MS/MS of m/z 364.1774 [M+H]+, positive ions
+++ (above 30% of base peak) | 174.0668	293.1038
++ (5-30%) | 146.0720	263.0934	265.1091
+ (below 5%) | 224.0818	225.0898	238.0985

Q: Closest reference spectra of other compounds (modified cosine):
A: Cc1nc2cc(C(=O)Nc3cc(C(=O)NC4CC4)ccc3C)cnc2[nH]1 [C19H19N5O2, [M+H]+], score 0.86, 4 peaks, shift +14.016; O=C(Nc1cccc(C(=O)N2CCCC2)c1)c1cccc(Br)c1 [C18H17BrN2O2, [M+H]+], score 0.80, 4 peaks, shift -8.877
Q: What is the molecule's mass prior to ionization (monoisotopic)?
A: 363.1695
Q: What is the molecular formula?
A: C20H21N5O2
Q: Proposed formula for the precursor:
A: C20H22N5O2+
Q: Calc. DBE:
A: 13
Q: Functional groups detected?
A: amide, benzene ring, pyridine, pyrrolidine, pyrazole
Q: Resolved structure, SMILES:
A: Cc1nn(C)c2ncc(C(=O)Nc3cccc(C(=O)N4CCCC4)c3)cc12
Q: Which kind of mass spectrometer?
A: Bruker timsTOF Pro 2
Q: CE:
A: 40 eV
Q: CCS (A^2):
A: 199.3
